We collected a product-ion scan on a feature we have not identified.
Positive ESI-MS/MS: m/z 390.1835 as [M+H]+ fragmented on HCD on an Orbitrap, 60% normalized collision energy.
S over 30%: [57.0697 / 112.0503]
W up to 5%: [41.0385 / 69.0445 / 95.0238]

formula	C17H25F2N3O5
groups	amide, alcohol, pyrimidine
smiles	CCCC(CCC)C(=O)Nc1ccn(C2OC(CO)C(O)C2(F)F)c(=O)n1
